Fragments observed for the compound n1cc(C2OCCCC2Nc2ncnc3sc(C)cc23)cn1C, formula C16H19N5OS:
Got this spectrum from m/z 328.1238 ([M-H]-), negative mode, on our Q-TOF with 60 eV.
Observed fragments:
164.0283:100[C7H6N3S-] 162.0132:52[C7H4N3S-] 110.0070:47 105.0460:45[C6H5N2-] 163.0330:42[C8H7N2S-] 136.0099:34[C6H4N2S-] 103.0313:23[C6H3N2-] 190.0438:18[C9H8N3S-]
Collision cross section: 181.7
